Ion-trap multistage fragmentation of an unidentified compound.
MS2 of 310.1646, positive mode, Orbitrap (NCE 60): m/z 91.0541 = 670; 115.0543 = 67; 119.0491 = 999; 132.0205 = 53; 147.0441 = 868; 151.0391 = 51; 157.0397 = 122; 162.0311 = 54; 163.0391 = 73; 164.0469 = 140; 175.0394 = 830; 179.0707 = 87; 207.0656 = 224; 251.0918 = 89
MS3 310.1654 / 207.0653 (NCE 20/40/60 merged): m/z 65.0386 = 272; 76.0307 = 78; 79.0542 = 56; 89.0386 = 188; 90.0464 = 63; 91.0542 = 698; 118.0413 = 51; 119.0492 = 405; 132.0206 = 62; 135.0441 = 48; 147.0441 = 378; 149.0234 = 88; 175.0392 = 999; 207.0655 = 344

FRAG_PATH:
C16H24NO5+, minus C5H13NO gives C11H11O4+
{"adduct": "[M]+", "formula": "C16H24NO5+", "np_class": "Shikimates and Phenylpropanoids > Phenylpropanoids (C6-C3)", "smiles": "COc1cc(C=CC(=O)OCC[N+](C)(C)C)cc(OC)c1O", "name": "sinapine iodide"}
